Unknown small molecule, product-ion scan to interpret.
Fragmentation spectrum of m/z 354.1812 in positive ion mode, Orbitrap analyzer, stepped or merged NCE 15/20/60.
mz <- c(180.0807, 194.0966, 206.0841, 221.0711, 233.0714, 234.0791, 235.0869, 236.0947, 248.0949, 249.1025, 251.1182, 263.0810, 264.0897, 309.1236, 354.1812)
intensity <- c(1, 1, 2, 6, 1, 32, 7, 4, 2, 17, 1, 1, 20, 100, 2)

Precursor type [M+H]+; M(neutral) = 354.1812 - 1.0073 = 353.1739 Da.
With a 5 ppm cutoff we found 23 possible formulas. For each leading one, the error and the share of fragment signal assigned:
C20H23N3O3 -0.1 ppm, 99%
C12H24F5N3O3 +0.4 ppm, 98%
C10H21F2N9O3 +1.1 ppm, 79%
C12H27N5O5S +1.8 ppm, 73%
C15H24ClN7O +2.4 ppm, 71%
Scoring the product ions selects C20H23N3O3 (mass error -0.1 ppm, RDBE 11).
MS2 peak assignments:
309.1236 C18H17N2O3+, loss of dimethylamine or ethylamine (C2H7N)
264.0897 C16H12N2O2+, loss of C4H12NO
249.1025 C16H13N2O+, loss of C4H11NO2
236.0947 C15H12N2O+, loss of C5H12NO2
235.0869 C15H11N2O+, loss of C5H13NO2
234.0791 C15H10N2O+, loss of C5H14NO2
Taken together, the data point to Cn1cc(-c2cc(OC)c(CN(C)C)c(OC)c2)c2ccncc2c1=O (C20H23N3O3).
To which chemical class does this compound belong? Organoheterocyclic compounds > Pyridines and derivatives > Phenylpyridines
